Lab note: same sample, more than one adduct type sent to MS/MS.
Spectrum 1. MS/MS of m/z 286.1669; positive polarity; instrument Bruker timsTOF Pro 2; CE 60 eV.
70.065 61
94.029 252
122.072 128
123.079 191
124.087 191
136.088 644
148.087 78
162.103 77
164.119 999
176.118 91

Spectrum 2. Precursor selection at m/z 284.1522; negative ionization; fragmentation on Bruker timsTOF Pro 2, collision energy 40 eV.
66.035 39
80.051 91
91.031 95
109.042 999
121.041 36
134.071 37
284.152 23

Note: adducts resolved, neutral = 285.1596 from 286.1669 as [M+H]+, 285.1595 from 284.1522 as [M-H]-.
Question: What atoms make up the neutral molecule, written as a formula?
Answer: C15H19N5O
Question: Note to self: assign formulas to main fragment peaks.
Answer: from the [M+H]+ precursor, 164.119 C9H14N3+, 136.088 C7H10N3+, 124.087 C6H10N3+, 122.072 C6H8N3+, 94.029 C5H4NO+
Question: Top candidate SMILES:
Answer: O=C(c1ccc[nH]1)N1CCCC(c2nnc3n2CCC3)C1
